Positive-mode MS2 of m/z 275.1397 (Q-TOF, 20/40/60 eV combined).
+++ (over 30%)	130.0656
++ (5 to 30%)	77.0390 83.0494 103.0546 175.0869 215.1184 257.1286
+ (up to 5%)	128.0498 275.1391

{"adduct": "[M+H]+", "formula": "C15H18N2O3", "precursor_ion": "C15H19N2O3+", "fragments": "257.1286 C15H17N2O2+, 215.1184 C13H15N2O+, 175.0869 C10H11N2O+, 130.0656 C9H8N+, 83.0494 C5H7O+", "diagnostic_ions": "77.0390 = phenyl", "rdbe": "8", "groups": "carboxylic acid; amide; benzene ring; indole", "smiles": "CC(C)(CC(=O)O)NC(=O)Cn1ccc2ccccc21"}
